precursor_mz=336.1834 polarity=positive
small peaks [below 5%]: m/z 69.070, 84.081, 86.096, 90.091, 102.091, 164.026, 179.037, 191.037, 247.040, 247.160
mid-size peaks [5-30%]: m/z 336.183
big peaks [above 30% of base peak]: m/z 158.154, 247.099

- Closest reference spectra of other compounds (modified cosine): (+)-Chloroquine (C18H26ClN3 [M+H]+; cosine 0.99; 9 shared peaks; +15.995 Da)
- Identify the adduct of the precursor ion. [M+H]+
- Write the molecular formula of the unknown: C18H26ClN3O
- Ontology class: Organoheterocyclic compounds > Quinolines and derivatives > Aminoquinolines and derivatives
- Groups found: alcohol; tertiary amine; benzene ring; pyridine; aryl chloride
- Compound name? Hydroxychloroquine
- Structure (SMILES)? CCN(CCO)CCCC(C)Nc1ccnc2cc(Cl)ccc12
- Instrument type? Orbitrap ID-X
- Collision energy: NCE 30%
